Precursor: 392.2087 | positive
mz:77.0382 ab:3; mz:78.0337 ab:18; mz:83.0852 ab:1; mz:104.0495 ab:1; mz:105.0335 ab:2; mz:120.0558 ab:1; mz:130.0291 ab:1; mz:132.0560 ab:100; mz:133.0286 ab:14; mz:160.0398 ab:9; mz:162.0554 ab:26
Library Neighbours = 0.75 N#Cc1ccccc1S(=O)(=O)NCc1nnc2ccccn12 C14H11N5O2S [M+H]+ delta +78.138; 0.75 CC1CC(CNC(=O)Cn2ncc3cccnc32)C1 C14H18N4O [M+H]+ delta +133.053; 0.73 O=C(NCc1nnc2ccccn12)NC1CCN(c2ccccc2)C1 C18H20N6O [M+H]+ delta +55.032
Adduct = [M+H]+
Candidate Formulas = C16H31Cl2N7 (-1.0 ppm), C22H25N5O2 (+1.5 ppm), C14H30ClN9S (-4.9 ppm); 64 CHNOPSFCl formulas within 10 ppm
Formula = C22H25N5O2
Diagnostic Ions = 77.0382 = phenyl
Smiles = CN(C(=O)c1ccccc1C(=O)NCc1nnc2ccccn12)C1CCCCC1
Instrument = Bruker timsTOF Pro 2
Collision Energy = 60 eV
Ccs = 193.8
